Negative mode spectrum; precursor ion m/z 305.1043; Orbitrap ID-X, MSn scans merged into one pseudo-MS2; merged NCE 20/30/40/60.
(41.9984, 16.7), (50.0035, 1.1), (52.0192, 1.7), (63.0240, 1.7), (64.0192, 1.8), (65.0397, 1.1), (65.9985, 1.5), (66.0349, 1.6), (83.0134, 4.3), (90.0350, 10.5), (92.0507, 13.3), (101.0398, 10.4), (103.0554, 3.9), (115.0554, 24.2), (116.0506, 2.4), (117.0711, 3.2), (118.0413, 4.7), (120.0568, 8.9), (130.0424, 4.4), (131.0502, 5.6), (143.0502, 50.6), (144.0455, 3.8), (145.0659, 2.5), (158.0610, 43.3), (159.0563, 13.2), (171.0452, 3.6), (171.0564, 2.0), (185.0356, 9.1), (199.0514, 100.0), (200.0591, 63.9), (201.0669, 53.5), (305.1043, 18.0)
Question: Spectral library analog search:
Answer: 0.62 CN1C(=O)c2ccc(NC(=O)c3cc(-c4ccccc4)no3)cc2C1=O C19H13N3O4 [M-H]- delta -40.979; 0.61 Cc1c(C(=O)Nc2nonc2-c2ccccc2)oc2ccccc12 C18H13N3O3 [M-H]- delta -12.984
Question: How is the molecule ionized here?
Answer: [M-H]-
Question: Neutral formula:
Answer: C17H14N4O2
Question: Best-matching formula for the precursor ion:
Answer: C17H13N4O2-
Question: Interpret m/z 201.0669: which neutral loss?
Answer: C6H4N2
Question: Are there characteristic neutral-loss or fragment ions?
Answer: 41.9984 = cyanate
Question: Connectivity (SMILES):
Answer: Cc1onc(-c2ccccc2)c1C(=O)NN=Cc1ccncc1
Question: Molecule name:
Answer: 5-methyl-3-phenyl-N'-(4-pyridinylmethylene)-4-isoxazolecarbohydrazide
